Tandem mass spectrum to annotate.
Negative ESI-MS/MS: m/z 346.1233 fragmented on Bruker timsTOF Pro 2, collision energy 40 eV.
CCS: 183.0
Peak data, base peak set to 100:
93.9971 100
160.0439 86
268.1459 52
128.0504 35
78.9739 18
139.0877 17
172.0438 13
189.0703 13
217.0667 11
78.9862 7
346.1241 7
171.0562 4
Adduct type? [M-H]-
Precursor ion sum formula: C17H20N3O3S-
Key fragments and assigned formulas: 268.1459 C16H18N3O-, 160.0439 C6H10NO2S-, 93.9971 CH4NO2S-
What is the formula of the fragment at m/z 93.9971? CH4NO2S-
Which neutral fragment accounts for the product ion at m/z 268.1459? CH2O2S
Elemental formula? C17H21N3O3S
Degree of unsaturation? 9
Give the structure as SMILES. CS(=O)(=O)NC1CCCC1CNC(=O)c1nccc2ccccc12
